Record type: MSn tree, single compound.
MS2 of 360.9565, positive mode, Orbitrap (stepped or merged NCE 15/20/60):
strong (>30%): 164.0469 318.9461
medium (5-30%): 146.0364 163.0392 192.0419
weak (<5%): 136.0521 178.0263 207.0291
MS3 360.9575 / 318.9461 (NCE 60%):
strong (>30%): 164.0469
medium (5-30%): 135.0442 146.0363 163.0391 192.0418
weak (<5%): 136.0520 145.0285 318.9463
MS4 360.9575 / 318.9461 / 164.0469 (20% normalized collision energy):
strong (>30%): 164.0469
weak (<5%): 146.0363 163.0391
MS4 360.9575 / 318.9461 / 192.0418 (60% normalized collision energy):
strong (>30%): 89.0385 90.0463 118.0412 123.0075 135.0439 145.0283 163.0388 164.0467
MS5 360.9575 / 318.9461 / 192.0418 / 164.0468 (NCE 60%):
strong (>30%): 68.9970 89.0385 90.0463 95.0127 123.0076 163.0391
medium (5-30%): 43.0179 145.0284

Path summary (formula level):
C12H10IO5+, minus C2H2O gives C10H8IO4+, minus CIO gives C9H8O3+
C12H10IO5+, minus C2H2O gives C10H8IO4+, minus I gives C10H8O4+, minus CO gives C9H8O3+
Adduct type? [M+H]+. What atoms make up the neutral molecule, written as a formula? C12H9IO5. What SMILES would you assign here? CC(=O)Oc1cc(O)c(I)c2oc(C)cc(=O)c12.
